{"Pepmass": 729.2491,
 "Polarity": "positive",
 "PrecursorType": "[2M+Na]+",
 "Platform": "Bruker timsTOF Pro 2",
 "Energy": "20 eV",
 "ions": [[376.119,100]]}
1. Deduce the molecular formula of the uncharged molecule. C17H23NO5S
